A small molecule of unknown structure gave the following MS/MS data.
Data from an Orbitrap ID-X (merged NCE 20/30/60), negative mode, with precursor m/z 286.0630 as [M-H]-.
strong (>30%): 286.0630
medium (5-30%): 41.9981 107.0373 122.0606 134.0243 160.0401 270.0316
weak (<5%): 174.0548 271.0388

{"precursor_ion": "C16H13ClNO2-", "fragments": "270.0316 C15H9ClNO2-; 160.0401 C9H6NO2-; 134.0243 C7H4NO2-; 122.0606 C7H8NO-; 107.0373 C6H5NO-; 41.9981 CNO-", "formula": "C16H14ClNO2", "rdbe": "10", "smiles": "c1(OC)cccc(NC(=O)C=Cc2ccc(Cl)cc2)c1"}
